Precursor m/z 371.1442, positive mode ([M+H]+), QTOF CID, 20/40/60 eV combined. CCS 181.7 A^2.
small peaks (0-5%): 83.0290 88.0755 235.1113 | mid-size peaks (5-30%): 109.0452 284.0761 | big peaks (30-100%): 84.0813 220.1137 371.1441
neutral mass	370.1363
candidate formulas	C11H23ClN6O6 (+0.4 ppm), C17H23FN2O4S (+1.8 ppm), C15H25F2O6P (+3.4 ppm); 105 CHNOPSFCl formulas within 10 ppm
formula	C17H23FN2O4S
smiles	O=C(Cc1cccc(F)c1)N1CCCC(S(=O)(=O)N2CCOCC2)C1
